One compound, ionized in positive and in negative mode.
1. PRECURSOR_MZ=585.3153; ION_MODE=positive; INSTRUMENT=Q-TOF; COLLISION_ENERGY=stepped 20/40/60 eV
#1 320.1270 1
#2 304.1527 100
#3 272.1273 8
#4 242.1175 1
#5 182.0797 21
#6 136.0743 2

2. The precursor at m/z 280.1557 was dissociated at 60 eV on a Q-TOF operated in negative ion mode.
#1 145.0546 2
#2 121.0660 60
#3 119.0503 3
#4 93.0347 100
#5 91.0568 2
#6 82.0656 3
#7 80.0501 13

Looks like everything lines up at 281.1630 from 585.3153 as [2M+Na]+, 281.1630 from 280.1557 as [M-H]- neutral.
Formula	C15H23NO4
Fragments	from the [M-H]- precursor, 121.0660 C8H9O-; 93.0347 C6H5O-; 82.0656 C5H8N-; 80.0501 C5H6N-
Smiles	COCC1(C(=O)O)CCCN1C(=O)C=C1CCCCC1
Name	1-(2-cyclohexylideneacetyl)-2-(methoxymethyl)pyrrolidine-2-carboxylic acid
